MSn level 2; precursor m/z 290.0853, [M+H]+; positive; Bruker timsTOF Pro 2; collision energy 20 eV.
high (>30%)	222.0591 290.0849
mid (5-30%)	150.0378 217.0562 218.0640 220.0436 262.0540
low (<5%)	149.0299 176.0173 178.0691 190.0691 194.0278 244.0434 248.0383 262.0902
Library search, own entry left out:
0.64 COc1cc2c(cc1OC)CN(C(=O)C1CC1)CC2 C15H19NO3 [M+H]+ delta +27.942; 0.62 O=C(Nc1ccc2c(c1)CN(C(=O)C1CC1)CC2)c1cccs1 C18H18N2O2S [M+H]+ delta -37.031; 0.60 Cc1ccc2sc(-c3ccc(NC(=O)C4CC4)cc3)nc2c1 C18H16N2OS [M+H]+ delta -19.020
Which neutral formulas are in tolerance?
C8H21ClN3O2PS (-0.1 ppm), C15H13ClFN3 (-0.6 ppm), C15H15NO3S (+2.6 ppm), C7H19N3O5S2 (+4.9 ppm), C8H15F3N3O3P (-7.9 ppm); 36 CHNOPSFCl formulas within 10 ppm
Suggest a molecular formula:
C15H15NO3S
Major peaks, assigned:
222.0591 C11H12NO2S+, 220.0436 C11H10NO2S+, 150.0378 C8H8NS+
Inferred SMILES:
C1CC1C(=O)Nc1ccc2sc(C(=O)OCC)cc2c1
